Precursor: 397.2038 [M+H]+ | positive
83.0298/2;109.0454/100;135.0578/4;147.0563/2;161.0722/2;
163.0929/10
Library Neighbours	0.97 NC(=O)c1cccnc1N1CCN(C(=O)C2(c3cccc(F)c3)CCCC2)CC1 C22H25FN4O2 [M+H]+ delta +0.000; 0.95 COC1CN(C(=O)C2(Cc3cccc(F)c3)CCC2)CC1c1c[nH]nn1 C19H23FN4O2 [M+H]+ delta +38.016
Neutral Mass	396.1962
Formula	C22H25FN4O2
Fragments	163.0929 C11H12F+; 109.0454 C7H6F+
Smiles	O=C(N)c1cccnc1N1CCN(C(=O)C2(c3ccc(F)cc3)CCCC2)CC1
Instrument	Bruker timsTOF Pro 2
Collision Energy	60 eV
Ccs	193.1
